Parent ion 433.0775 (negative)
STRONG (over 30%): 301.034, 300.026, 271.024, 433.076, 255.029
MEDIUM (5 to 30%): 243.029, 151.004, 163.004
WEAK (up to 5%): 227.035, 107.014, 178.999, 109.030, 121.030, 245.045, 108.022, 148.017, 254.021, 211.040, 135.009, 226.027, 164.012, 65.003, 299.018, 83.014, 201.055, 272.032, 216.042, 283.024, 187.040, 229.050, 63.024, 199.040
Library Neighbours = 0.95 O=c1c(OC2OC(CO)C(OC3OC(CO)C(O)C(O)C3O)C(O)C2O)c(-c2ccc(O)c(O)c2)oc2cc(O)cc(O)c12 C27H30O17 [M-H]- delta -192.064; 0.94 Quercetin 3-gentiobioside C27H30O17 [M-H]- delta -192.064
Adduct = [M-H]-
Formula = C20H18O11
Fragments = 301.034 C15H9O7-, 300.026 C15H8O7-, 271.024 C14H7O6-, 255.029 C14H7O5-, 163.004 C8H3O4-, 151.004 C7H3O4-, 109.030 C6H5O2-, 107.014 C6H3O2-
Class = Flavonoid glycosides
Name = Avicularin
Smiles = O=c1c(OC2OC(CO)C(O)C2O)c(-c2ccc(O)c(O)c2)oc2cc(O)cc(O)c12
Instrument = Orbitrap ID-X
Collision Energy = stepped or merged NCE 20/30/60
